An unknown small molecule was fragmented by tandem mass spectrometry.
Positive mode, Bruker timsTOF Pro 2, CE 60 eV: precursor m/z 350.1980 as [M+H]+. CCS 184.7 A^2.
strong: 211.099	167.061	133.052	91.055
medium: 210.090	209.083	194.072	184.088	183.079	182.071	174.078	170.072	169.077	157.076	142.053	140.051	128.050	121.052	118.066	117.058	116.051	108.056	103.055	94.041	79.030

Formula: C20H23N5O
Smiles: CC1(C)COC(c2ccccc2)CN1c1nccn2c(C3CC3)nnc12
